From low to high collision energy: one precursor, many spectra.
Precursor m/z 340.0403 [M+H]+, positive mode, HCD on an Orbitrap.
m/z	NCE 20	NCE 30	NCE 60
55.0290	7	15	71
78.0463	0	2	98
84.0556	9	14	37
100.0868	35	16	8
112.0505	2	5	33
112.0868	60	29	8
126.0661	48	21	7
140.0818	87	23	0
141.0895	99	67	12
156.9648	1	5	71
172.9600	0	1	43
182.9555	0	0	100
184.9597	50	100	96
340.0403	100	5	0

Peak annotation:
184.9597 C7H6BrO+; 172.9600 C6H6BrO+; 156.9648 C6H6Br+; 78.0463 C6H6+
Formula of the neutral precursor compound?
C12H14BrN5O2
Enter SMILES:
CCCn1nnnc1NC(=O)COc1ccc(Br)cc1
